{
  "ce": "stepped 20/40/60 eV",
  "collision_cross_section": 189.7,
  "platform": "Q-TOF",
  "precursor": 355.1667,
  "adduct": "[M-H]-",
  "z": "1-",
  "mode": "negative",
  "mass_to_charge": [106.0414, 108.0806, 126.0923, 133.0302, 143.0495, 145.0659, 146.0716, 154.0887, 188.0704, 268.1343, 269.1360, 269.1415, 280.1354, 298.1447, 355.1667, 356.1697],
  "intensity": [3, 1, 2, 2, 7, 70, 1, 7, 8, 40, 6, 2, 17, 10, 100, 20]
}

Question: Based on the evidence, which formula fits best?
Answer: C20H24N2O4
Question: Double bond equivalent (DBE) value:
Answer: 10
Question: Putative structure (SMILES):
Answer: CCc1oc2ccccc2c1C(=O)N1CC2COCCC2(C(=O)NC)C1
